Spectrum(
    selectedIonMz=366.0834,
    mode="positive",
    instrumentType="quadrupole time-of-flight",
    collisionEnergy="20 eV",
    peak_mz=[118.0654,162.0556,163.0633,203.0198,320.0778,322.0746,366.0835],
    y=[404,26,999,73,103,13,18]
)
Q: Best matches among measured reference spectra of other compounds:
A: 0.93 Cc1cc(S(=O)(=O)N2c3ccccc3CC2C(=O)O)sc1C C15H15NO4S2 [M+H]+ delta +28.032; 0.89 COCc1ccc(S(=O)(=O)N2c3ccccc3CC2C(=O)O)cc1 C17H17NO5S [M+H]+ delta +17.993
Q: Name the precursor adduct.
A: [M+H]+
Q: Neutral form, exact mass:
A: 365.0756
Q: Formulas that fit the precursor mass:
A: C14H20FNO5S2 (-1.6 ppm), C17H19NO4S2 (+1.6 ppm), C14H12FN5O6 (-2.8 ppm), C8H13F5N7O2P (-7.5 ppm); 124 CHNOPSFCl formulas within 10 ppm
Q: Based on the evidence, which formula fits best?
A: C17H19NO4S2
Q: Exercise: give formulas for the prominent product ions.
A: 320.0778 C16H18NO2S2+; 203.0198 C8H11O2S2+; 118.0654 C8H8N+
Q: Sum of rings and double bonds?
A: 9
Q: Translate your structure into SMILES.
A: c1ccc2c(c1)N(S(=O)(=O)c1ccc(C(C)(C)C)s1)C(C(=O)O)C2
